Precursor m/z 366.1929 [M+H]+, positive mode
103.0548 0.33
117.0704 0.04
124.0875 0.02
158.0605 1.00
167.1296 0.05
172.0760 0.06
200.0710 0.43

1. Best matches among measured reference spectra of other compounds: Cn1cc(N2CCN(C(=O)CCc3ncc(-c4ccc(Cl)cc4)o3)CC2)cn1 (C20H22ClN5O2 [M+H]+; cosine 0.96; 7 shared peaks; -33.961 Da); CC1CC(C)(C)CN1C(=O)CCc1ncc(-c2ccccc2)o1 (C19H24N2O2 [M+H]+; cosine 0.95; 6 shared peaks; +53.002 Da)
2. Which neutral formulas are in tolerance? C20H23N5O2 (+1.2 ppm), C12H28ClN9S (-5.7 ppm), C14H28ClN5O4 (+7.2 ppm); 42 CHNOPSFCl formulas within 10 ppm
3. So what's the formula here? C20H23N5O2
4. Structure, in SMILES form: c1c(N2CCN(C(=O)CCc3ncc(-c4ccccc4)o3)CC2)cnn1C
5. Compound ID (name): 1-[4-(1-methyl-1H-pyrazol-4-yl)piperazin-1-yl]-3-(5-phenyl-1,3-oxazol-2-yl)propan-1-one
6. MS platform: Bruker timsTOF Pro 2
7. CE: 40 eV
8. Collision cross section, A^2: 199.3
